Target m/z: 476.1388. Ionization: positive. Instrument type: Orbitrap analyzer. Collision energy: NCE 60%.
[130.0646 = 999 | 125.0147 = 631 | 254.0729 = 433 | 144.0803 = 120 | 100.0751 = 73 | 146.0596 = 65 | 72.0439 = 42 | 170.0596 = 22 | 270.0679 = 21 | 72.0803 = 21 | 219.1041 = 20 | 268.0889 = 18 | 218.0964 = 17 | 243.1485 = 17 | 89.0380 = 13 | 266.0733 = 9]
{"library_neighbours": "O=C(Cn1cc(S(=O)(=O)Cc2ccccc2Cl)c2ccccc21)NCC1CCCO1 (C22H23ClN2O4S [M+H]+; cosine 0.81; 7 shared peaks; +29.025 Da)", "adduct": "[M+H]+", "neutral_mass": "475.1333", "candidate_formulas": "C16H23ClFN9O3S (-0.4 ppm), C14H29Cl2F2N3O8 (+3.3 ppm), C23H26ClN3O4S (-3.6 ppm); 168 CHNOPSFCl formulas within 5 ppm", "formula": "C23H26ClN3O4S", "diagnostic_ions": "125.0147 = chlorobenzyl", "groups": "amide; sulfone; benzene ring; indole; aryl chloride", "smiles": "CCN(CC)C(=O)Cn1cc(S(=O)(=O)CC(=O)NCc2ccccc2Cl)c2ccccc21"}
